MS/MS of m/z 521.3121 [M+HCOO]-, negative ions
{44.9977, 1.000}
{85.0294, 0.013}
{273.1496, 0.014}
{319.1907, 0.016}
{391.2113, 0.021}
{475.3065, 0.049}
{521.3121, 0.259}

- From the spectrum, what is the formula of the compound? C28H44O6
- Elemental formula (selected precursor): C29H45O8-
- Main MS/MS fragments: 475.3065 C28H43O6-
- Compound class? Steroids and steroid derivatives / Bile acids, alcohols and derivatives
- Annotated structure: C=C(CC(O)C(C)(O)C1CCC2(O)C3=CC(=O)C4CC(O)C(O)CC4(C)C3CCC12C)C(C)C
- State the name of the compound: Ergosta-7,24(28)-dien-6-one, 2,3,14,20,22-pentahydroxy-, (2beta,3beta,5beta,22R)-
- In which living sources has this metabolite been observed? Polyporus umbellatus
- Which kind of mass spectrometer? Orbitrap ID-X, MSn scans merged into one pseudo-MS2
- Which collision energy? NCE 20/30/40/60 merged
